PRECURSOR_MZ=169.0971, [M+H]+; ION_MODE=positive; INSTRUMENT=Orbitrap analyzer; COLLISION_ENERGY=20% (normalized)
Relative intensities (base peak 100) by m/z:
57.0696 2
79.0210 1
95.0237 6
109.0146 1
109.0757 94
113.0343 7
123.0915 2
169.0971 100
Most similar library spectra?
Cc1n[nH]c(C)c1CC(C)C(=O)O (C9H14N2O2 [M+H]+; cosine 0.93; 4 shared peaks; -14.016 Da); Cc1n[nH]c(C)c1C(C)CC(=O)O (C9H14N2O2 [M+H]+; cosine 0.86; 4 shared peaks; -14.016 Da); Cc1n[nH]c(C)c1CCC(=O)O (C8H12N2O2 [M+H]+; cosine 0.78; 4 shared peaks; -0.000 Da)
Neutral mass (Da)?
168.0899
Possible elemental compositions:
C8H12N2O2 (-0.3 ppm)
What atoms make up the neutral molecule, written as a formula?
C8H12N2O2
Identify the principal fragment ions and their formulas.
109.0757 C6H9N2+
Neutral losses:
C2H4O2 (acetic acid) to 109.0757
Structural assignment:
Cc1nn(C)cc1CCC(=O)O
